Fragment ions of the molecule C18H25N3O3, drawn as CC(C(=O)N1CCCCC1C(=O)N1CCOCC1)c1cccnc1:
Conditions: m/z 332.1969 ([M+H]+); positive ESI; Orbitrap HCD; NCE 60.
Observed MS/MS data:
{"masses": [56.049,84.081,106.065,134.060], "heights": [3,100,26,6]}
